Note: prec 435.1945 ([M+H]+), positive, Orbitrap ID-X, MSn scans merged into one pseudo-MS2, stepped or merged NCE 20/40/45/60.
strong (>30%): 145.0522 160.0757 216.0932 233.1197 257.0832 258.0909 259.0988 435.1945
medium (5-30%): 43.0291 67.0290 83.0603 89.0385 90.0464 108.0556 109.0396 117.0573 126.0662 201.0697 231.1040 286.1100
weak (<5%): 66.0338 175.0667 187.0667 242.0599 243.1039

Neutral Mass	434.1867
Formula	C23H23FN6O2
Rdbe	15
Class	Azoles / Triazoles
Groups	amide; aniline nitrogen; benzene ring; pyrimidine; aryl fluoride
Smiles	CCc1ccc(NC(=O)Cn2nc3cc(C)nc(Nc4ccc(F)c(C)c4)n3c2=O)cc1
